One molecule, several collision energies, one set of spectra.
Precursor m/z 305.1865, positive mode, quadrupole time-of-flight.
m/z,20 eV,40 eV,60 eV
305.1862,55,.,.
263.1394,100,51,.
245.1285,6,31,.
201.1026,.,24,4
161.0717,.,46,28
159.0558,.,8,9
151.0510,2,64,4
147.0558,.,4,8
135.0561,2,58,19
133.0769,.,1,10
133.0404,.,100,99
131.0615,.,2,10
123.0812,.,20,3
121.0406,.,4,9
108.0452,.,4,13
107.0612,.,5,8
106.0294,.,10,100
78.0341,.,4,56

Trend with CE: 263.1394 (C14H19N2O3+) dominant early, 106.0294 (C6H4NO+) dominant late.
Question: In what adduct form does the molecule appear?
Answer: [M+H]+
Question: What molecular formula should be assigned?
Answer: C17H24N2O3
Question: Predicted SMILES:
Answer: CC(C)OC(=O)c1cccnc1N1CCC2OCCCC2C1
